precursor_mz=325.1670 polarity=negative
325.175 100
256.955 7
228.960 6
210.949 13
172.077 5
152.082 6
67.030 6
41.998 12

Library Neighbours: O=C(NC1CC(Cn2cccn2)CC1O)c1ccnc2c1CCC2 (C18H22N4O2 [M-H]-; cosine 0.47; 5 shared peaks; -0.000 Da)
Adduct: [M-H]-
Candidate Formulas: C18H22N4O2 (0.0 ppm), C12H28Cl2N6 (-3.0 ppm), C17H26O6 (+4.1 ppm); 17 CHNOPSFCl formulas within 5 ppm
Formula: C18H22N4O2
Instrument: Orbitrap ID-X
Collision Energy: NCE 20%
